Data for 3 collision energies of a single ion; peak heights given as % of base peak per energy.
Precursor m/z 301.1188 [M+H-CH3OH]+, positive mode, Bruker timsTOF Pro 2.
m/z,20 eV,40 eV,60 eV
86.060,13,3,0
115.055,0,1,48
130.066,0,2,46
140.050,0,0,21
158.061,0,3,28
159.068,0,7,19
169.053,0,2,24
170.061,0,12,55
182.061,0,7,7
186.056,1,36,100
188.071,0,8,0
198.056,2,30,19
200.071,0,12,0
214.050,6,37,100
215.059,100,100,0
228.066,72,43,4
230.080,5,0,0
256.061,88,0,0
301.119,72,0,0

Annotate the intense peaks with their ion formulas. 256.061 C14H10NO4+; 228.066 C13H10NO3+; 214.050 C12H8NO3+; 200.071 C12H10NO2+; 198.056 C12H8NO2+; 186.056 C11H8NO2+; 170.061 C11H8NO+; 169.053 C11H7NO+. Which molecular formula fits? C17H20N2O5. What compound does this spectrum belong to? N-{3-[(ethylcarbamoyl)methoxy]phenyl}-5-(methoxymethyl)furan-2-carboxamide. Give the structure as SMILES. CCNC(=O)COc1cccc(NC(=O)c2ccc(COC)o2)c1.
